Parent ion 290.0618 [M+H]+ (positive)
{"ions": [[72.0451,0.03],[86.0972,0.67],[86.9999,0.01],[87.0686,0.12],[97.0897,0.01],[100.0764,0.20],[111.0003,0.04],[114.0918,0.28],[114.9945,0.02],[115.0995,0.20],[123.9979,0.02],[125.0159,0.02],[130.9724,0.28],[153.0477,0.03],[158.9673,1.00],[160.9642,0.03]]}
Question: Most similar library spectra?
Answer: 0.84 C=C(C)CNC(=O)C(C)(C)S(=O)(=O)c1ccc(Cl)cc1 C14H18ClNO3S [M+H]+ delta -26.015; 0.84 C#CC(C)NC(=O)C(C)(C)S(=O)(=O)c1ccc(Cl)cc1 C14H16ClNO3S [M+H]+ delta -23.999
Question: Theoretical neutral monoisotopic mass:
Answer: 289.0539
Question: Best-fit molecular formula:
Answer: C12H16ClNO3S
Question: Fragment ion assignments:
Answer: 158.9673 C6H4ClOS+; 130.9724 C5H4ClS+; 115.0995 C6H13NO+; 114.0918 C6H12NO+; 86.0972 C5H12N+
Question: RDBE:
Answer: 5
Question: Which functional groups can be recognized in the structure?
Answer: amide; sulfone; benzene ring; aryl chloride
Question: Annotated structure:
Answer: c1cc(S(=O)(=O)C(C)(C)C(=O)NCC)ccc1Cl
Question: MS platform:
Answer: Bruker timsTOF Pro 2
Question: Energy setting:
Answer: 40 eV
Question: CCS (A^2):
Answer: 159.0
